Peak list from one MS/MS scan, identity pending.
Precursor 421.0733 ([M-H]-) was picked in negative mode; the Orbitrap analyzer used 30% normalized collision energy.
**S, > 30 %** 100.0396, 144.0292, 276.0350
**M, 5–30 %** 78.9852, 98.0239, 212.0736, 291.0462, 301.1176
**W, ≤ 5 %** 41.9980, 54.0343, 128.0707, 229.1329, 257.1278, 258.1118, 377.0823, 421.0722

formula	C15H22N2O8S2
groups	carboxylic acid, aniline nitrogen, sulfonamide, benzene ring
smiles	OC(=O)CCC(NS(=O)(=O)c1ccc(C)c(N(C)S(C)(=O)=O)c1C)C(=O)O
